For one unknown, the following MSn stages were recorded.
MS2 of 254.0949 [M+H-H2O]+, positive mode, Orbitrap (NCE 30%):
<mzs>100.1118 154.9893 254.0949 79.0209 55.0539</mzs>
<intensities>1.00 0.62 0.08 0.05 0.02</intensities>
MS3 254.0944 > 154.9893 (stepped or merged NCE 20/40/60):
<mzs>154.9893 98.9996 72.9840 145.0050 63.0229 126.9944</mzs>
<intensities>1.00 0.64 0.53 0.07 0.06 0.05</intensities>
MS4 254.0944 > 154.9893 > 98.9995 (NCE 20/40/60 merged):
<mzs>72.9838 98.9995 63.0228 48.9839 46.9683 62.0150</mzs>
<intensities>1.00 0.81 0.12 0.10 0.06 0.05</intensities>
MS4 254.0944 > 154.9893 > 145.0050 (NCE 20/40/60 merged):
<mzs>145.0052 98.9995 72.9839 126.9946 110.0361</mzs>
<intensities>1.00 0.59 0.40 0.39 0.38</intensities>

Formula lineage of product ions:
C13H17ClNO2+ -(C6H13N)-> C7H4ClO2+ -(C2O2)-> C5H4Cl+
formula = C13H18ClNO3
smiles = C(N(CC)C(=O)c1cc(Cl)ccc1O)C(C)(C)O
